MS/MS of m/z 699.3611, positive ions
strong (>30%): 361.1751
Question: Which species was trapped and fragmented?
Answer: [2M+Na]+
Question: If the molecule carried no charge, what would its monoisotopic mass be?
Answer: 338.1855
Question: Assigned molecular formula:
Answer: C18H22N6O
Question: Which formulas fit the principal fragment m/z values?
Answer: 361.1751 C18H22N6NaO+
Question: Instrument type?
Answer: Bruker timsTOF Pro 2
Question: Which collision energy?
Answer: 40 eV
Question: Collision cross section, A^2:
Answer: 281.5
